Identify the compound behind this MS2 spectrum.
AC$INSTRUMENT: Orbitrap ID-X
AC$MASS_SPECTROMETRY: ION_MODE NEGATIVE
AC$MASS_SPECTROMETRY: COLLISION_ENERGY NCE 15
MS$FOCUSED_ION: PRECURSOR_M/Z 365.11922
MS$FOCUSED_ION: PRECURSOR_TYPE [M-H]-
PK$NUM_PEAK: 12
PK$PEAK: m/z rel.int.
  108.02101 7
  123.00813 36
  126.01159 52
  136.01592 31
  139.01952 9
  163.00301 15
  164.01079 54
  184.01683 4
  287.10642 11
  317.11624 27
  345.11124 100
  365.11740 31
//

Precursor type [M-H]-; M(neutral) = 365.11922 + 1.0073 = 366.1265 Da.
Note: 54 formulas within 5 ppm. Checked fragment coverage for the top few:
C12H17F3N6O4 +0.4 ppm, 100%
C22H19FO4 -0.7 ppm, 100%
C13H21F2N4O4P -1.0 ppm, 100%
C17H22F4O2S -3.2 ppm, 100%
Tie-break: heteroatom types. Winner C22H19FO4 (-0.7 ppm, RDBE 13); runner-up C12H17F3N6O4 needs more element kinds.
How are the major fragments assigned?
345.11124 C22H17O4-, loss of hydrogen fluoride (FH)
317.11624 C21H17O3-, loss of CHFO
164.01079 C8H4O4-, loss of C14H14F
163.00301 C8H3O4-, loss of C14H15F
136.01592 C7H4O3-, loss of C15H14FO
Portions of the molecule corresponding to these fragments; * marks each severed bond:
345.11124 *c1cc(OCc2cccc(-c3ccccc3C)c2)ccc1OCC(=O)O
164.01079 *Oc1ccc(OCC(=O)O)c(*)c1
163.00301 *Oc1ccc(OCC(=O)O)c(*)c1
The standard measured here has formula C22H19FO4 and structure Cc1ccccc1-c1cccc(COc2ccc(OCC(=O)O)c(F)c2)c1.
